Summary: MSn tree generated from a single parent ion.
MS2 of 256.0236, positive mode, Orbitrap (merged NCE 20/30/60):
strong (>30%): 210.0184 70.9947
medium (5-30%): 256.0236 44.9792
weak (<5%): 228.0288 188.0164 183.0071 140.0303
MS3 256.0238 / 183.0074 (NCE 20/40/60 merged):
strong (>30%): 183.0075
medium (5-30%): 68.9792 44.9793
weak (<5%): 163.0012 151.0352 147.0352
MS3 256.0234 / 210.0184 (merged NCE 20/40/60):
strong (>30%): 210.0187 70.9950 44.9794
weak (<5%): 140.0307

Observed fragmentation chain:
C11H8F2NO2S+, minus CH2O2 gives C10H6F2NS+
1. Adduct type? [M+H]+
2. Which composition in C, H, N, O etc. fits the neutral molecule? C11H7F2NO2S
3. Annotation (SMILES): O=C(O)Cc1csc(-c2ccc(F)c(F)c2)n1
